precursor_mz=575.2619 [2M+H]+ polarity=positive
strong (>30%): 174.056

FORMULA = C15H17N3O3
FRAGMENTS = 174.056 C10H8NO2+
GROUPS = amide, lactam, benzene ring, pyrrolidine
SMILES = NC(=O)C1CCN(C(=O)c2ccc3c(c2)CCC(=O)N3)C1
INSTRUMENT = Bruker timsTOF Pro 2
COLLISION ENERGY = 60 eV
CCS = 223.8
